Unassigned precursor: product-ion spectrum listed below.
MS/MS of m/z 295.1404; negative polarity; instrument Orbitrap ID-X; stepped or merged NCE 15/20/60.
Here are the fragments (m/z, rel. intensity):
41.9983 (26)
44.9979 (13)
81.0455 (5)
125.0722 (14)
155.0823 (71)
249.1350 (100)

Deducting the [M+HCOO]- adduct from the precursor gives 295.1404 - 44.9982 = 250.1422 Da.
Of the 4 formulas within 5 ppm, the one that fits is C12H18N4O2 (-3.1 ppm, RDBE 6).
Annotated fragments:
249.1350 C12H17N4O2-, loss of formic acid from the adduct (CH2O2)
155.0823 C7H11N2O2-, loss of C6H8N2O2
125.0722 C6H9N2O-, loss of C7H10N2O3
81.0455 C4H5N2-, loss of C9H14N2O4
41.9983 CNO-, loss of C12H19N3O3; cyanate
Putative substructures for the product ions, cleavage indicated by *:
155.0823 *NC(=O)C12CNCC1COC2
81.0455 *c1nc[nH]c1C
All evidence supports C12H18N4O2 with the connectivity Cc1[nH]cnc1CNC(=O)C12CNCC1COC2.
